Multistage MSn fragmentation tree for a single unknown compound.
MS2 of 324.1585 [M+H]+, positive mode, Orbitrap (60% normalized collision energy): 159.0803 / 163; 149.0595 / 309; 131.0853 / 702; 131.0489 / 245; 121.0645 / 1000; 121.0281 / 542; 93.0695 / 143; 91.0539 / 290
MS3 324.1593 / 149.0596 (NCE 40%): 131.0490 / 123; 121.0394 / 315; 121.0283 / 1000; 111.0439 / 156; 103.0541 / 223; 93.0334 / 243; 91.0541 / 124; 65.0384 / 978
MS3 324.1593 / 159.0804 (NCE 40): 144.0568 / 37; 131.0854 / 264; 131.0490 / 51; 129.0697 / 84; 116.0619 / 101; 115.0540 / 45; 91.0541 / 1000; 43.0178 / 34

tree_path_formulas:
C20H22NO3+, minus C11H13NO gives C9H9O2+
C20H22NO3+, minus C9H11NO2 gives C11H11O+
1. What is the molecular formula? C20H21NO3
2. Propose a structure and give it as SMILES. CCOc1ccccc1C(=O)NC(C)Cc1cc2ccccc2o1
3. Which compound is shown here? N-[1-(1-benzofuran-2-yl)propan-2-yl]-2-ethoxybenzamide
